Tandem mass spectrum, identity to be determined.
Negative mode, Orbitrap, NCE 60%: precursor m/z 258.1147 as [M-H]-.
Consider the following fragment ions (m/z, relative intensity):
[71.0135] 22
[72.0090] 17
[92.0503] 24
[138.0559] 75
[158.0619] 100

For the [M-H]- case the neutral comes to 258.1147 + 1.0073 = 259.1220 Da.
Of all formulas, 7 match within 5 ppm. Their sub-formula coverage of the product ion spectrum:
C12H18FNO4 0.0 ppm, 100%
C8H17N7OS +1.7 ppm, 10%
C6H19FN5O3P +3.9 ppm, 90%
C15H17NO3 +4.4 ppm, 100%
Fragment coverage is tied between C12H18FNO4 and C15H17NO3; the assignment is C12H18FNO4 (0.0 ppm, RDBE 4).
Proposed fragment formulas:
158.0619 C7H9FNO2-, loss of a Boc group, as isobutene + CO2 (C5H8O2)
138.0559 C7H8NO2-, loss of C5H9FO2
92.0503 C6H6N-, loss of C6H11FO4
72.0090 C2H2NO2-, loss of C10H15FO2
71.0135 C3H3O2-, loss of C9H14FNO2
Fragment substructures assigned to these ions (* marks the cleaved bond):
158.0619 *N1C2CC(F)C(C2)C1C(=O)O
138.0559 *C1CC2CC1C(C(=O)O)N2*
Solution: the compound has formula C12H18FNO4 and SMILES CC(C)(C)OC(=O)N1C2CC(F)C(C2)C1C(=O)O.
